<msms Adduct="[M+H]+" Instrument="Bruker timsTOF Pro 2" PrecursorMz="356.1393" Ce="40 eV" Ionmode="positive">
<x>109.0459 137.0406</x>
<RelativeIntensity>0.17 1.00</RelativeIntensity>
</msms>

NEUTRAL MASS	355.1308
FORMULA	C17H17F4N3O
GROUPS	amide; benzene ring; piperidine; imidazole; trifluoromethyl; aryl fluoride
NAME	1-(4-fluoro-3-methylbenzoyl)-3-[5-(trifluoromethyl)-1H-imidazol-2-yl]piperidine
SMILES	Cc1cc(C(=O)N2CCCC(c3ncc(C(F)(F)F)[nH]3)C2)ccc1F
